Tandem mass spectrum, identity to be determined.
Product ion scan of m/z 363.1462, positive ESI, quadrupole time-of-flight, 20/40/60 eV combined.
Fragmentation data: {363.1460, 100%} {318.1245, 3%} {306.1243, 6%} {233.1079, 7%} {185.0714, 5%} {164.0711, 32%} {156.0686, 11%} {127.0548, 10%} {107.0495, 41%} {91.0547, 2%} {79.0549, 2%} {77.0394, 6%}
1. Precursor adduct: [M+H]+
2. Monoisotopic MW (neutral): 362.1379
3. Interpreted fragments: 306.1243 C18H16N3O2+; 185.0714 C11H9N2O+; 164.0711 C9H10NO2+; 156.0686 C10H8N2+; 107.0495 C7H7O+; 77.0394 C6H5+
4. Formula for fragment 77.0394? C6H5+
5. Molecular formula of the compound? C20H18N4O3
6. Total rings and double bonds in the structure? 14
7. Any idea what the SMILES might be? c1ccc(OCC(N)=O)cc1CNC(=O)c1cnnc(-c2ccccc2)c1
8. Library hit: N-{[3-(carbamoylmethoxy)phenyl]methyl}-6-phenylpyridazine-4-carboxamide
